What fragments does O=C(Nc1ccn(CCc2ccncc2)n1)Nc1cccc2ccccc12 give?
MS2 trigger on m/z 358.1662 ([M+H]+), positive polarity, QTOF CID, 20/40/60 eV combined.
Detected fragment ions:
77.0388(3%) C6H5+;106.0658(100%) C7H8N+;110.0355(4%) C4H4N3O+;127.0549(3%) C10H7+;144.0814(19%) C10H10N+;253.1088(20%) C14H13N4O+
Collision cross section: 180.2
